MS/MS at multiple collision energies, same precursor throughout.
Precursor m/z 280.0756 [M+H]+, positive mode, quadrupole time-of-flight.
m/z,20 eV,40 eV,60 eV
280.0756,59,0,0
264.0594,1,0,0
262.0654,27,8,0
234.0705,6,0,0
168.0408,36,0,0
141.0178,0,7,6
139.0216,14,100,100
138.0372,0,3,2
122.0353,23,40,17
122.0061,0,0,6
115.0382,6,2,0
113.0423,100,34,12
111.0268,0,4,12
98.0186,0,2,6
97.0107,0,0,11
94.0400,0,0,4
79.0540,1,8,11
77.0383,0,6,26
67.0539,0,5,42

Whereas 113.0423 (C6H9S+) is the most intense fragment under gentle conditions, 139.0216 (C7H7OS+) prevails under harsh ones.
1. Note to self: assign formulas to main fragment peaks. 262.0654 C12H12N3O2S+; 168.0408 C6H6N3O3+; 139.0216 C7H7OS+; 122.0353 C5H4N3O+; 113.0423 C6H9S+; 111.0268 C6H7S+; 97.0107 C5H5S+
2. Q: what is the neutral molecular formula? C12H13N3O3S
3. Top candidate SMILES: Cc1cc(C(=O)Nc2ccn(CC(=O)O)n2)sc1C
